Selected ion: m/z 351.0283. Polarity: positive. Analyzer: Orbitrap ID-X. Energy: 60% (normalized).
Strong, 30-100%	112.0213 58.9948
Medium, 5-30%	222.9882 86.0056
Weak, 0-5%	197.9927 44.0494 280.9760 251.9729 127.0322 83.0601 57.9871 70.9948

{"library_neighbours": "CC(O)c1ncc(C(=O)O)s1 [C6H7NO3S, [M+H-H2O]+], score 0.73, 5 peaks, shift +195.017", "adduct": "[M+H]+", "formula": "C12H10ClF3N4OS", "precursor_ion": "C12H11ClF3N4OS+", "smiles": "CC(N)c1ncc(C(=O)Nc2cc(C(F)(F)F)c(Cl)cn2)s1"}
